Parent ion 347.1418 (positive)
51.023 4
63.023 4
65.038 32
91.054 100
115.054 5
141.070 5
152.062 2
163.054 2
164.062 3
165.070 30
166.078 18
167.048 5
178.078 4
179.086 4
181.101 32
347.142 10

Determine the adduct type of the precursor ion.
[M+H]+
neutral_monoisotopic_mass:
346.1351
Based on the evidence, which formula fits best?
C18H22N2O3S
Interpreted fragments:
167.048 C4H11N2O3S+, 91.054 C7H7+
Q: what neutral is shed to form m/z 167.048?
C14H12
Deduced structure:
CN(Cc1ccccc1)C(=O)CN(Cc1ccccc1)S(C)(=O)=O
Which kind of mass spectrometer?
Orbitrap ID-X, MSn scans merged into one pseudo-MS2
Energy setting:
NCE 15/20/40/60 merged
